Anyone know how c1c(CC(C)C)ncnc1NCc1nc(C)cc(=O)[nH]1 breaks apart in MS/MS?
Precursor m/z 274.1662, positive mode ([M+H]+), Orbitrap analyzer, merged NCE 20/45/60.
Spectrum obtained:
274.1667 [1.00]
164.1183 [0.35]
122.0711 [0.15]
121.0634 [0.09]
111.0551 [0.04]
95.0602 [0.04]
187.0742 [0.04]
214.0853 [0.04]
84.0442 [0.03]
94.0524 [0.03]
124.0630 [0.03]
138.0662 [0.02]
